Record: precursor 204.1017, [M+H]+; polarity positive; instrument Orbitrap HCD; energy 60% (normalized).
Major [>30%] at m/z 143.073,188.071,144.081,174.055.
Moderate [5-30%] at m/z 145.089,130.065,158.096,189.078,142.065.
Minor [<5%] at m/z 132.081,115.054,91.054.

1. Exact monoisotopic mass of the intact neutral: 203.0946
2. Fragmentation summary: 188.071 C11H10NO2+, 174.055 C10H8NO2+, 145.089 C10H11N+, 144.081 C10H10N+, 143.073 C10H9N+
3. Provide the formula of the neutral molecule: C12H13NO2
4. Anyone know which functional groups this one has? carboxylic acid; benzene ring
5. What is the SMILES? CC1=Nc2cccc(C(=O)O)c2C1(C)C
